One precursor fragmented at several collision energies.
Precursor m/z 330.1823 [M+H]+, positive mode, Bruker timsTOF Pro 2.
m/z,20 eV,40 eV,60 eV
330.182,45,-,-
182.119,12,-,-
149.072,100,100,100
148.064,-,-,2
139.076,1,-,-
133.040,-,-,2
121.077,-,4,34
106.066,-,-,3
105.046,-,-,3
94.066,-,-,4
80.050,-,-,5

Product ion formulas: 182.119 C10H16NO2+; 149.072 C8H9N2O+; 121.077 C7H9N2+. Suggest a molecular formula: C18H23N3O3. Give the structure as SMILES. CCc1ccc(C2COCCN2C(=O)Nc2ccc(C)nc2C)o1.
